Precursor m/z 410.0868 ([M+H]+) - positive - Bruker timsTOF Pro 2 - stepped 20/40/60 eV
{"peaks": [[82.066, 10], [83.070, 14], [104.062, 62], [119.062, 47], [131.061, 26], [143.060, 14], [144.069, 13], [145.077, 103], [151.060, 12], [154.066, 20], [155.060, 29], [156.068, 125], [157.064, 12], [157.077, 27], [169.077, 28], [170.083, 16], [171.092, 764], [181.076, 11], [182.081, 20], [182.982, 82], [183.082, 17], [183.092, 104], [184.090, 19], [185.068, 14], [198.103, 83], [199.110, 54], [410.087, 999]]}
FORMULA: C21H20BrN3O
SMILES: CC(C(=O)N1CC=C(c2c[nH]c3ncccc23)CC1)c1cccc(Br)c1
NAME: 2-(3-bromophenyl)-1-(4-{1H-pyrrolo[2,3-b]pyridin-3-yl}-1,2,3,6-tetrahydropyridin-1-yl)propan-1-one
